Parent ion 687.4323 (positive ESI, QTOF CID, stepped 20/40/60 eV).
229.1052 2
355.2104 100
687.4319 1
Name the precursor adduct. [2M+Na]+
Neutral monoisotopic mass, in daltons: 332.2212
Formula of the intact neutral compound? C18H28N4O2
Deduce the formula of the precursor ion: C36H56N8NaO4+
Major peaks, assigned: 355.2104 C18H28N4NaO2+
